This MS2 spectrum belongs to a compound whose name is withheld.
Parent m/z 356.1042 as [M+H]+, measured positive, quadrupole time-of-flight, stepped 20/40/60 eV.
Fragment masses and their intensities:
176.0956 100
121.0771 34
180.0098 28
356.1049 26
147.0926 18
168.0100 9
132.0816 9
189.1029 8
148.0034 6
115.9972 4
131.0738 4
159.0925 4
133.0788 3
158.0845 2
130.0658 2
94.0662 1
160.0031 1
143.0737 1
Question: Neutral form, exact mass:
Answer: 355.0966
Question: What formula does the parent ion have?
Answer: C16H17F3N3OS+
Question: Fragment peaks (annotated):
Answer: 189.1029 C11H13N2O+, 180.0098 C6H5F3NS+, 176.0956 C10H12N2O+, 168.0100 C5H5F3NS+
Question: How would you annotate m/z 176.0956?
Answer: C10H12N2O+
Question: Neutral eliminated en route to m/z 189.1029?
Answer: C5H4F3NS
Question: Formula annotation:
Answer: C16H16F3N3OS
Question: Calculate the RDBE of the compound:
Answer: 9
Question: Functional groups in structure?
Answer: lactam, aniline nitrogen, benzene ring, thiazole, trifluoromethyl
Question: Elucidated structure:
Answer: FC(F)(F)Cc1ncc(CNc2ccc3c(c2)CCCC(=O)N3)s1
Question: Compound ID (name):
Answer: 7-({[2-(2,2,2-trifluoroethyl)-1,3-thiazol-5-yl]methyl}amino)-2,3,4,5-tetrahydro-1H-1-benzazepin-2-one
